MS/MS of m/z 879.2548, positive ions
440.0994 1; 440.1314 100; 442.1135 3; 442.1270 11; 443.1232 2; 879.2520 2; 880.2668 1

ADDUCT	[2M+H]+
FORMULA	C19H25N3O5S2
INSTRUMENT	Bruker timsTOF Pro 2
COLLISION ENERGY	20 eV
CCS	290.4
